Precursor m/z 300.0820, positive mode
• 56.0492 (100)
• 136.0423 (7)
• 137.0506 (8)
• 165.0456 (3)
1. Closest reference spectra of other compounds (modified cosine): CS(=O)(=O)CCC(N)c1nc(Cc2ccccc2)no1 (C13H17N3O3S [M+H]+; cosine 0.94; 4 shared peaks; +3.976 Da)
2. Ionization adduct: [M+H]+
3. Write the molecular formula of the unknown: C12H14FN3O3S
4. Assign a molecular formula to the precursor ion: C12H15FN3O3S+
5. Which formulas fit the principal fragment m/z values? 137.0506 C7H6FN2+; 136.0423 C4H10NO2S+; 56.0492 C3H6N+
6. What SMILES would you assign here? CS(=O)(=O)CCC(N)c1nc(-c2ccccc2F)no1
7. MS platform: Orbitrap ID-X
8. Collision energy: 30% (normalized)
